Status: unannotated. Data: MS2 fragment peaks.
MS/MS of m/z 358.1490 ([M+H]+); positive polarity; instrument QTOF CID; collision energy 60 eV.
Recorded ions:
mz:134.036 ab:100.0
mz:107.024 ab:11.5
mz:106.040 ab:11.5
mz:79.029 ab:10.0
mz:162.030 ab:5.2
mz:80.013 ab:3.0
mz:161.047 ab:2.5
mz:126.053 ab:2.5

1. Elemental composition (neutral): C15H18F3N5O2
2. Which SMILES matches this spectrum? c1cc(C(=O)N2CCN(CC(F)(F)F)CC(C)C2)nc2[nH]c(=O)[nH]c12
3. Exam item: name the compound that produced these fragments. 5-[6-methyl-4-(2,2,2-trifluoroethyl)-1,4-diazepane-1-carbonyl]-1H,2H,3H-imidazo[4,5-b]pyridin-2-one
